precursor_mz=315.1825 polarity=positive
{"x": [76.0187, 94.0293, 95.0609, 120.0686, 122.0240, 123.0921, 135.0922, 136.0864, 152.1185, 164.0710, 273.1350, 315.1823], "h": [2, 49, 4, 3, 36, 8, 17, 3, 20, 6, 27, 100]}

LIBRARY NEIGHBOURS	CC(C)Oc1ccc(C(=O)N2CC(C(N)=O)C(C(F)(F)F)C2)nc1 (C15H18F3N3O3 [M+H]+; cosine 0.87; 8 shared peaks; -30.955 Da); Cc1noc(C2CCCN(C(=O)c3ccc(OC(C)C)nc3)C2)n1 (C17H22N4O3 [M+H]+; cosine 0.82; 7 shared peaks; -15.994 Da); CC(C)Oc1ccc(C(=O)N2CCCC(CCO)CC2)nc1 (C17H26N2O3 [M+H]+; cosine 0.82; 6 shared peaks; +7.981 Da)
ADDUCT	[M+H]+
FORMULA	C17H22N4O2
FRAGMENTS	273.1350 C14H17N4O2+; 152.1185 C8H14N3+; 135.0922 C8H11N2+; 122.0240 C6H4NO2+; 94.0293 C5H4NO+
SMILES	CC(C)Oc1cncc(C(=O)N2CCCC(c3ncc[nH]3)C2)c1
INSTRUMENT	Bruker timsTOF Pro 2
COLLISION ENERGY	stepped 20/40/60 eV
CCS	182.8
